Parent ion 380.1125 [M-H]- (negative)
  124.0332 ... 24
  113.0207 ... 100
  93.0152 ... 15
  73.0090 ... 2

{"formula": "C19H18F3NO4", "smiles": "c1c(CN(CCC(=O)O)C(=O)Cc2ccc(OC)c(F)c2)ccc(F)c1F", "instrument": "Bruker timsTOF Pro 2", "collision_energy": "60 eV", "ccs": "190.6"}
